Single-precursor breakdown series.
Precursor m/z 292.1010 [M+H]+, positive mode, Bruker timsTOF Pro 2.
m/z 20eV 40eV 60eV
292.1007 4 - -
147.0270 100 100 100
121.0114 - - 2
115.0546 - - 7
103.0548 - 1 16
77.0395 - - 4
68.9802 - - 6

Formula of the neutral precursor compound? C15H17NO3S. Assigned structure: COC1(C(=O)O)CCN(Cc2csc3ccccc23)C1.
